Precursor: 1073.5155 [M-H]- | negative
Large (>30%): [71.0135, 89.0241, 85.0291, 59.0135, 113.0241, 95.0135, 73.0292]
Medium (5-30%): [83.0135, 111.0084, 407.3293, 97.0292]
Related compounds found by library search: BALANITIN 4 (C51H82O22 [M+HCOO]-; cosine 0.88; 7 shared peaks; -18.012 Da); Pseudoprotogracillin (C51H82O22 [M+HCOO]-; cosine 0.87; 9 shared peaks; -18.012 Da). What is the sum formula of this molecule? C52H82O23. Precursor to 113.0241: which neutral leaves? C47H76O20. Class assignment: Prenol lipids / Terpene glycosides. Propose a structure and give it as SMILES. CC1(C)CCC2(C(=O)OC3OC(CO)C(O)C(O)C3O)C(O)CC3(C)C(=CCC4C5(C)CCC(OC6OC(C(=O)O)C(OC7OCC(O)C(O)C7O)C(OC7OCC(O)(CO)C7O)C6O)C(C)(C)C5CCC43C)C2C1. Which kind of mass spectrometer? Orbitrap ID-X. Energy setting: NCE 60.
